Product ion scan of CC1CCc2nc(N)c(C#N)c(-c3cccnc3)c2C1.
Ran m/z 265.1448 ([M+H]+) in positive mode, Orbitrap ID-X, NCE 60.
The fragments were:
strong (>30%): 196.0871 [C12H10N3+] 206.0716 [C13H8N3+] 208.0746 [C12H8N4+] 223.0981 [C13H11N4+] 249.1138 [C15H13N4+] 265.1452 [C16H17N4+]
medium (5-30%): 169.0762 [C11H9N2+] 179.0605 [C12H7N2+] 182.0714 [C11H8N3+] 207.0792 [C13H9N3+] 222.0906 [C13H10N4+] 235.0982 [C14H11N4+]
